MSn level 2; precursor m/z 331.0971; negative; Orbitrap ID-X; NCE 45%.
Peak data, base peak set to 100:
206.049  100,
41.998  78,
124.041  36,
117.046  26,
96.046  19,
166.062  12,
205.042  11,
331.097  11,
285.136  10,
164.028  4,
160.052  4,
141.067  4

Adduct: [M-H]-
Formula: C16H17ClN4O2
Smiles: Cc1cn(-c2ccc(Cl)cc2)nc1NC(=O)C1CCNC(=O)C1
